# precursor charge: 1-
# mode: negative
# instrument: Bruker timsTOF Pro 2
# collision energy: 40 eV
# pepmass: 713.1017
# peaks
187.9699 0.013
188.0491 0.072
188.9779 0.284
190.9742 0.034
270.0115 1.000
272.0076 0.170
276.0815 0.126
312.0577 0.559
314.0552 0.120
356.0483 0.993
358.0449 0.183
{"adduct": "[2M-H]-", "formula": "C14H16ClN3O4S", "smiles": "Cc1c(Cl)cc(S(=O)(=O)Nc2ccn(C(C)C)n2)cc1C(=O)O"}
